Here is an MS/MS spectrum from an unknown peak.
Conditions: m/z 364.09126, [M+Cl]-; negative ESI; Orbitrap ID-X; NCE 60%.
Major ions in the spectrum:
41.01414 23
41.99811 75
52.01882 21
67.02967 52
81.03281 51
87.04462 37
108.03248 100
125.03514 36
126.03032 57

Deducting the [M+Cl]- adduct from the precursor gives 364.09126 - 34.9694 = 329.1219 Da.
There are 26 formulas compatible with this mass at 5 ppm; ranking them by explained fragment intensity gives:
C13H19N3O7 -1.3 ppm, 100%
C9H15F4N7O2 -1.4 ppm, 100%
C14H20FN3O3S +2.8 ppm, 100%
C14H23N3O2S2 -4.0 ppm, 100%
Fragment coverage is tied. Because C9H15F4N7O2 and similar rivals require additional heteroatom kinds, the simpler C13H19N3O7 is chosen (-1.3 ppm; RDBE 6).
Going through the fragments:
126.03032 C4H4N3O2-, loss of C9H15ClO5
125.03514 C5H5N2O2-, loss of C8H14ClNO5
87.04462 C4H7O2-, loss of C9H12ClN3O5
81.03281 C3H3N3-, loss of C10H16ClO7
67.02967 C3H3N2-, loss of C10H16ClNO7
41.99811 CNO-, loss of C12H19ClN2O6; cyanate
Putative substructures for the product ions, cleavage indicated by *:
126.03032 *n1ccc(NO)nc1=O
87.04462 *OC(=O)C(C)C
Into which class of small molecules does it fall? Nucleosides, nucleotides, and analogues > Pyrimidine nucleosides
Assigned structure CC(C)C(=O)OCC1OC(n2ccc(NO)nc2=O)C(O)C1O; molecular formula C13H19N3O7.
